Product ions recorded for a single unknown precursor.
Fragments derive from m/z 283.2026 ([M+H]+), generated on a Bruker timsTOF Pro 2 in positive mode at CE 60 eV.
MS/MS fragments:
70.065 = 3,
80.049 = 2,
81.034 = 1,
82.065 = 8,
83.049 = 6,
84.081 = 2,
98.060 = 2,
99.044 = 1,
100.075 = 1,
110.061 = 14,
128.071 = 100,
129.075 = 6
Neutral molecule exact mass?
282.1943
Which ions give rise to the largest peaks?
128.071 C6H10NO2+, 110.061 C6H8NO+, 83.049 C5H7O+, 82.065 C5H8N+
Deduce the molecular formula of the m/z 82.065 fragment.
C5H8N+
To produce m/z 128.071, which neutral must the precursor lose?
C9H17NO
Predicted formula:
C15H26N2O3
Determine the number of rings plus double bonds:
4
Structure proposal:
CC1CCCC(NC(=O)CN2CCC(C(=O)O)C2)C1C
